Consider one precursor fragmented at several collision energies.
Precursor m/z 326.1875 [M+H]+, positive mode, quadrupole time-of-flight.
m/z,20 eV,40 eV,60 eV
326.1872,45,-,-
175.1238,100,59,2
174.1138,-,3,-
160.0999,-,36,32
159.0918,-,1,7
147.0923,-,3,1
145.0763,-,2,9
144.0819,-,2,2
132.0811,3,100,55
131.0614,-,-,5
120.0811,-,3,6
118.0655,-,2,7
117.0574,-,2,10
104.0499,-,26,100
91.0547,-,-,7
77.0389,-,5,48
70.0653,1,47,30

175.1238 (C11H15N2+) dominates at low energy and 104.0499 (C7H6N+) at high energy.
Which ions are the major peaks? 175.1238 C11H15N2+, 160.0999 C10H12N2+, 132.0811 C9H10N+, 117.0574 C8H7N+, 104.0499 C7H6N+, 77.0389 C6H5+, 70.0653 C4H8N+. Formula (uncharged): C19H23N3O2. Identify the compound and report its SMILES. COc1ccccc1NC(=O)CN1CCN(c2ccccc2)CC1. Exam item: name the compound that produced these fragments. N-(2-methoxyphenyl)-2-(4-phenylpiperazin-1-yl)acetamide.
